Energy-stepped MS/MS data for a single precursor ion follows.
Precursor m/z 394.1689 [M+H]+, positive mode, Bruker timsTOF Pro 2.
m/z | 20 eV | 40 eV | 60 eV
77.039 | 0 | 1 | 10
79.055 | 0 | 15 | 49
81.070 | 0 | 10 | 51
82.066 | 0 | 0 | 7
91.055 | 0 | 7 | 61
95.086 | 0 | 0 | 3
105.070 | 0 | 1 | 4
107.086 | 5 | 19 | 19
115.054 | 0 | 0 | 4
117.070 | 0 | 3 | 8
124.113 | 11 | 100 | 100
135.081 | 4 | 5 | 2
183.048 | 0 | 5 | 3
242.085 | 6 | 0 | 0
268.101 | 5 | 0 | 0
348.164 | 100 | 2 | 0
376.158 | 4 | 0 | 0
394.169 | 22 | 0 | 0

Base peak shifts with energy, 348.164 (C19H26NO3S+) first, then 124.113 (C8H14N+) at the top of the ramp.
1. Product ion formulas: 348.164 C19H26NO3S+, 124.113 C8H14N+, 107.086 C8H11+, 91.055 C7H7+, 81.070 C6H9+, 79.055 C6H7+, 77.039 C6H5+
2. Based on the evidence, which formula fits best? C20H27NO5S
3. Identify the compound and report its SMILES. O=C(O)C1CC2CCCCC2N1C(=O)CS(=O)(=O)CCCc1ccccc1
